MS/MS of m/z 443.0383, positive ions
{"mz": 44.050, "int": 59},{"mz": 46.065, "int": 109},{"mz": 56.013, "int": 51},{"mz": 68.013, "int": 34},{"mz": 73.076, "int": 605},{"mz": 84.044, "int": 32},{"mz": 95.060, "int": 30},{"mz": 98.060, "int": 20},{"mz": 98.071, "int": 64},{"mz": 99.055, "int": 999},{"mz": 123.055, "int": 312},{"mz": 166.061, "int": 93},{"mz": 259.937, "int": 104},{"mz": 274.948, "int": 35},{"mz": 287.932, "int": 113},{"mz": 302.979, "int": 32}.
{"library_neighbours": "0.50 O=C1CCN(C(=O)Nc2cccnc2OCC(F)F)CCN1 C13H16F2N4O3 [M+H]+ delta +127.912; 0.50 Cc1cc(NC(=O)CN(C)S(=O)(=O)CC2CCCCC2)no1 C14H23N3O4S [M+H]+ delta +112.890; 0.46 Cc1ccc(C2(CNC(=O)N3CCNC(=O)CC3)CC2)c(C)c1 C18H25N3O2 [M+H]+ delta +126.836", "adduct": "[M+H]+", "formula": "C16H16FIN4O2", "smiles": "CN(C)C=Nc1cc(=O)n(C2CC2)c(=O)n1-c1ccc(I)cc1F", "instrument": "Orbitrap ID-X", "collision_energy": "60% (normalized)"}
